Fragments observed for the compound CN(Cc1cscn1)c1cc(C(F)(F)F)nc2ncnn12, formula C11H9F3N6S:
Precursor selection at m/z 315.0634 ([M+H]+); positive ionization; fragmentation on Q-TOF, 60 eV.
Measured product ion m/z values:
#1 98.006 : 100
#2 70.996 : 75
#3 218.065 : 24
#4 176.043 : 20
#5 134.021 : 12
#6 104.031 : 11
#7 151.048 : 6
#8 216.049 : 5
